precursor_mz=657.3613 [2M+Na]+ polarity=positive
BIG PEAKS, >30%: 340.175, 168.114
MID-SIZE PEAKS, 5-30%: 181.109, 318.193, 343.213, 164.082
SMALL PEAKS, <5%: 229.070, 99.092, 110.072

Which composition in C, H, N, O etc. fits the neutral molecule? C16H23N5O2
Which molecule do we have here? 1-[(cyclohex-3-en-1-yl)methyl]-3-[1-(1-methyl-1H-pyrazol-4-yl)-2-oxopyrrolidin-3-yl]urea
What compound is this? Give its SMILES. C1CC=CCC1CNC(=O)NC1CCN(c2cnn(C)c2)C1=O
MS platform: Bruker timsTOF Pro 2
CE: 20/40/60 eV combined
Collision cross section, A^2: 256.6
